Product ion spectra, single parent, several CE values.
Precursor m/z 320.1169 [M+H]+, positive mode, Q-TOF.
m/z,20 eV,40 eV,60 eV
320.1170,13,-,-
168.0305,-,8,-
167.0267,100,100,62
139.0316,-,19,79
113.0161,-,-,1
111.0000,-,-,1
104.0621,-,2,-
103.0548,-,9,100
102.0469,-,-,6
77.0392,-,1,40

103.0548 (C8H7+) becomes the base peak at high energy, while 167.0267 (C9H8ClO+) holds that role at low energy.
fragments: 167.0267 C9H8ClO+; 139.0316 C8H8Cl+; 103.0548 C8H7+; 77.0392 C6H5+
formula: C16H18ClN3O2
smiles: Cc1noc(C2CCN(C(=O)c3cc(C)c(C)cc3Cl)C2)n1
